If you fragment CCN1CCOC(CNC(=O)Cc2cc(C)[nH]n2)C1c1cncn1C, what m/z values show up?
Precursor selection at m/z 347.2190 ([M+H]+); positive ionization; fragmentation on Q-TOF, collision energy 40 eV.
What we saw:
95.061:28 109.077:19 123.056:22 125.072:100 126.092:92 137.072:23 154.098:50 180.114:6 196.145:17 208.145:7 258.136:7 276.146:32
